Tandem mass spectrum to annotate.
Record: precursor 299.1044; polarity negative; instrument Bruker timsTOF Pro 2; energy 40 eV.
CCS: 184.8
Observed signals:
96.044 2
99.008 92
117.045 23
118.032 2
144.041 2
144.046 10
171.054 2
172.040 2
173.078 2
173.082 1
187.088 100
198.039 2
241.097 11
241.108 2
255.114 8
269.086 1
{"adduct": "[M-H]-", "formula": "C16H16N2O4", "name": "1-[3-(4,5-dimethyl-1,3-oxazol-2-yl)phenyl]-5-oxopyrrolidine-3-carboxylic acid", "smiles": "c1c(-c2nc(C)c(C)o2)cccc1N1CC(C(=O)O)CC1=O"}
